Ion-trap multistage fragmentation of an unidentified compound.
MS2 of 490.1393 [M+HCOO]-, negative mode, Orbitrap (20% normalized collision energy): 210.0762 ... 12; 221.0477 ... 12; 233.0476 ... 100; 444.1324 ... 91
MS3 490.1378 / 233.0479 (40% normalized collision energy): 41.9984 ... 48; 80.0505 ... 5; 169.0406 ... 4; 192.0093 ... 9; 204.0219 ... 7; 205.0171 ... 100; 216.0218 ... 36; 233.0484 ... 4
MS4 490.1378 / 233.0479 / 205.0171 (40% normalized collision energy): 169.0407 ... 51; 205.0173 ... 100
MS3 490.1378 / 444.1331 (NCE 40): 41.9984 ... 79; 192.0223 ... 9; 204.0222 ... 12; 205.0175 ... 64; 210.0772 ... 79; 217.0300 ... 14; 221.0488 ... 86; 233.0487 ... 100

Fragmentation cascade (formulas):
C23H25ClN3O7-, minus C11H15NO6 gives C12H10ClN2O-, minus C2H4 gives C10H6ClN2O-
C23H25ClN3O7-, minus CH2O2 gives C22H23ClN3O5-
FORMULA	C22H24ClN3O5
NAME	7'-CHLORO-1-(3,4,5-TRIMETHOXYBENZOYL)-3',4'-DIHYDRO-1'H-SPIRO[PIPERIDINE-4,2'-QUINAZOLIN]-4'-ONE
SMILES	c12cc(Cl)ccc1C(=O)NC1(CCN(C(=O)c3cc(OC)c(OC)c(OC)c3)CC1)N2
